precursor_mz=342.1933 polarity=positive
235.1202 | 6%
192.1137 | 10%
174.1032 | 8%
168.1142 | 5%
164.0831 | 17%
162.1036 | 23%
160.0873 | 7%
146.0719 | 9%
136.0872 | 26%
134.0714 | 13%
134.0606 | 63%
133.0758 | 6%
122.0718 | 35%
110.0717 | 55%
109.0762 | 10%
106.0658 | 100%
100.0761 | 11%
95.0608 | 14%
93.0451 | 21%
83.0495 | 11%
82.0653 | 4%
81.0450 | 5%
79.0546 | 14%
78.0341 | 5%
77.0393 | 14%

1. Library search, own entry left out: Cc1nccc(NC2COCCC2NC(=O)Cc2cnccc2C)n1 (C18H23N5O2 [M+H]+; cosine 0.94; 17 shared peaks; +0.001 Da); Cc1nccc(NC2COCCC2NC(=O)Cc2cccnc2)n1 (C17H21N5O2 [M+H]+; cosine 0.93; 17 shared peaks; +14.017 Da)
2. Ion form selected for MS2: [M+H]+
3. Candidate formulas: C12H29Cl2N7 (-0.4 ppm), C18H23N5O2 (+2.5 ppm), C14H31NO6S (-3.5 ppm), C17H27NO6 (+6.4 ppm); 32 CHNOPSFCl formulas within 10 ppm
4. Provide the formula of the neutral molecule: C18H23N5O2
5. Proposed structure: Cc1nccc(NC2COCCC2NC(=O)Cc2cccnc2C)n1
6. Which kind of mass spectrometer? Bruker timsTOF Pro 2
7. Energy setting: 60 eV
8. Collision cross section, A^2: 182.9
